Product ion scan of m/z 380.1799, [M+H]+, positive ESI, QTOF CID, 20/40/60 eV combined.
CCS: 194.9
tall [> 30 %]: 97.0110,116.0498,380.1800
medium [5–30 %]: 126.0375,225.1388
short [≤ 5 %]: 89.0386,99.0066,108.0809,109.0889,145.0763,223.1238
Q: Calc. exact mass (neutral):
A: 379.1718
Q: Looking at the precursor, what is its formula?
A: C22H26N3OS+
Q: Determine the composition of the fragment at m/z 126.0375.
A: C6H8NS+
Q: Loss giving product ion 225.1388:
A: C7H9NOS
Q: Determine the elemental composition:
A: C22H25N3OS
Q: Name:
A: N-{6-[(4-cyanophenyl)methyl]-6-azaspiro[2.5]octan-1-yl}-N-[(thiophen-3-yl)methyl]acetamide
Q: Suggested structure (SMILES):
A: CC(=O)N(Cc1ccsc1)C1CC12CCN(Cc1ccc(C#N)cc1)CC2
